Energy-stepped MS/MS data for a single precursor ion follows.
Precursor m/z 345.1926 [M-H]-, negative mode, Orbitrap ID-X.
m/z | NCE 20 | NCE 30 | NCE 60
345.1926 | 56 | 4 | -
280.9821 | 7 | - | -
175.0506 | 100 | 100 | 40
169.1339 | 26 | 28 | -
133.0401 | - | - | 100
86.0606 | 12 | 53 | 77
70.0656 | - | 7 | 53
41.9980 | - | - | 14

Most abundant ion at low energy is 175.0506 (C9H7N2O2-); at high energy it is 133.0401 (C7H5N2O-).
Q: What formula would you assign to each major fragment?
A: 175.0506 C9H7N2O2-; 169.1339 C9H17N2O-; 133.0401 C7H5N2O-; 86.0606 C4H8NO-; 70.0656 C4H8N-; 41.9980 CNO-
Q: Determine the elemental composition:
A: C18H26N4O3
Q: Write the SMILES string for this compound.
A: CC(=O)Nc1cccc(NC(=O)N2CCCN(C(=O)C(C)C)CC2)c1
